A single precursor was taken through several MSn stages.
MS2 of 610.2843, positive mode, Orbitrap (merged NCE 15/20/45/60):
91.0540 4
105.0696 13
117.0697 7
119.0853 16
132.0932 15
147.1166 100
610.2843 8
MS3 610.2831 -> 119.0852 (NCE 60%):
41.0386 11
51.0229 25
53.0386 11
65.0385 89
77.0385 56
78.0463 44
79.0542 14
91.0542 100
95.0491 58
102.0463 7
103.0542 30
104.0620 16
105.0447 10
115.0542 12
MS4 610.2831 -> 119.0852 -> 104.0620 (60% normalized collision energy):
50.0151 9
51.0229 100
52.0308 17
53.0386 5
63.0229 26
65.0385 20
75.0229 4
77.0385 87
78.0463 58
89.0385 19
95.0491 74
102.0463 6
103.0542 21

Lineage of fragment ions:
C35H40N5O3S+ -(C26H29N5O3S)-> C9H11+ -(CH3)-> C8H8+
Ion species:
[M+H]+
Candidate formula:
C35H39N5O3S
SMILES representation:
CCn1c(CCCc2ccc(-c3ccc(NS(=O)(=O)c4ccccc4)cn3)cc2)nn(Cc2ccc(C(C)(C)C)cc2)c1=O
